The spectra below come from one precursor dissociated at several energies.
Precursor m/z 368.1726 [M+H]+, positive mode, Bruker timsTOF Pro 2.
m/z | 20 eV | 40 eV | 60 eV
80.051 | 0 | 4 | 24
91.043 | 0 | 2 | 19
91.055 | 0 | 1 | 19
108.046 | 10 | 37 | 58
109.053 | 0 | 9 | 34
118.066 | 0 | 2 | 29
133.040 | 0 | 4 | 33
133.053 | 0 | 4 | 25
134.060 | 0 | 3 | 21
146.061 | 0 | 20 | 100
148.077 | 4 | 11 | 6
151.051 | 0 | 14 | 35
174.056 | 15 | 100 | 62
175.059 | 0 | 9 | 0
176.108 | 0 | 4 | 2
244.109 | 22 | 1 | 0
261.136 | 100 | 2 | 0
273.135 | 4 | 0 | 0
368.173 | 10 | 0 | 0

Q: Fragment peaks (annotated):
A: 261.136 C13H17N4O2+; 244.109 C13H14N3O2+; 151.051 C7H7N2O2+; 133.040 C7H5N2O+; 109.053 C4H5N4+; 108.046 C6H6NO+; 91.055 C7H7+; 91.043 C6H5N+
Q: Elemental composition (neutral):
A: C19H21N5O3
Q: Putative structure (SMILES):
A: c1(O)ccc(CNC(=O)c2nnn(-c3ccc(OC(C)C)cc3)c2C)cn1
